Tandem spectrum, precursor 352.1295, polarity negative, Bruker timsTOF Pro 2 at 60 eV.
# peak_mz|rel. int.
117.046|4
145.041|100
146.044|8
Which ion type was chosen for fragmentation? [M-H]-. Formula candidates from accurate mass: C16H23ClF3NO2 (-0.5 ppm), C19H19N3O4 (-2.2 ppm), C12H24FN5O2S2 (+3.5 ppm), C20H17F2N3O (+8.0 ppm); 66 CHNOPSFCl formulas within 10 ppm. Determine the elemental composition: C19H19N3O4. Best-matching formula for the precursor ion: C19H18N3O4-. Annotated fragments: 145.041 C8H5N2O-, 117.046 C7H5N2-. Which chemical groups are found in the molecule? amide, methoxy, benzene ring. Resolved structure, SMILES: COc1ccc(OC)c(NC(=O)CCn2ncc(=O)c3ccccc32)c1.
